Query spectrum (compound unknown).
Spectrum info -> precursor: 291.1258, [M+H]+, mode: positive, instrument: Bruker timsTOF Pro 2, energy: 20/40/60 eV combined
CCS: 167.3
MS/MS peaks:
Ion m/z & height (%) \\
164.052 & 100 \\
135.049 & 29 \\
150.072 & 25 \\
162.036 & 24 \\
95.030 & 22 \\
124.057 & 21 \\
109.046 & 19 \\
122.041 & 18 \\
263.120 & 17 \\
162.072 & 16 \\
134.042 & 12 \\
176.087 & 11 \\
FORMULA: C14H15FN4O2
SMILES: c1cc(F)ccc1-n1cc(C(=O)N2CCOCC2C)nn1
